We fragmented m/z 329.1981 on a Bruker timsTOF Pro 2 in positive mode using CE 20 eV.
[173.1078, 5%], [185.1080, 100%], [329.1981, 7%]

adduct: [M+H]+
formula: C18H24N4O2
fragments: 185.1080 C12H13N2+, 173.1078 C11H13N2+
smiles: Cc1nn(-c2ccccc2)c(C)c1CNC(=O)C1NCCOC1C
name: (2R,3S)-N-[(3,5-dimethyl-1-phenyl-1H-pyrazol-4-yl)methyl]-2-methylmorpholine-3-carboxamide
